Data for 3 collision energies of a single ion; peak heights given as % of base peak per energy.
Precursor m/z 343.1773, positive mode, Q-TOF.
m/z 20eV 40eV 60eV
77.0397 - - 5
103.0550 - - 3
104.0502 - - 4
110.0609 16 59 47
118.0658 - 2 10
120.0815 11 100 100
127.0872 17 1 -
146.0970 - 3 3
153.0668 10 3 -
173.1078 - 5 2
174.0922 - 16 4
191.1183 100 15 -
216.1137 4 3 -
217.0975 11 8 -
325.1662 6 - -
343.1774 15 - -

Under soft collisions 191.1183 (C11H15N2O+) leads; under hard collisions 120.0815 (C8H10N+) leads.
Adduct	[M+H]+
Fragments	217.0975 C12H13N2O2+, 191.1183 C11H15N2O+, 174.0922 C11H12NO+, 153.0668 C7H9N2O2+, 127.0872 C6H11N2O+, 120.0815 C8H10N+, 118.0658 C8H8N+, 110.0609 C6H8NO+
Formula	C18H22N4O3
Smiles	c1ccccc1N1C(=O)C(NC(=O)NCc2nc(C)c(C)o2)CC1C
